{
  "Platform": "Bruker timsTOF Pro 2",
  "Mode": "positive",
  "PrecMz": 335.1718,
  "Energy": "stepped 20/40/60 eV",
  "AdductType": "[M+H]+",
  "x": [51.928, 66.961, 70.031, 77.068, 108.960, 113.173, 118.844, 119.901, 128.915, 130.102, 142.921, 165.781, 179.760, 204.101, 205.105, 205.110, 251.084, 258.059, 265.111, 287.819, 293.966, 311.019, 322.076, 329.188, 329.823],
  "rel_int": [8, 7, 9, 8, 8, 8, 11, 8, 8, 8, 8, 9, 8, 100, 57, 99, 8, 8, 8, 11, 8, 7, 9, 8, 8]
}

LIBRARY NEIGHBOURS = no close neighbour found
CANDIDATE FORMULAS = C16H22N4O4 (+1.3 ppm), C14H27N2O5P (-3.7 ppm), C11H23ClN8O2 (+3.8 ppm), C14H19FN8O (-6.2 ppm); 34 CHNOPSFCl formulas within 10 ppm
FORMULA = C16H22N4O4
FRAGMENTS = 205.110 C10H13N4O+; 204.101 C12H14NO2+
RDBE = 8
NAME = 2-amino-N-({[1-(2-ethyl-3-oxo-3,4-dihydro-2H-1,4-benzoxazin-7-yl)ethyl]carbamoyl}methyl)acetamide
SMILES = CCC1Oc2cc(C(C)NC(=O)CNC(=O)CN)ccc2NC1=O
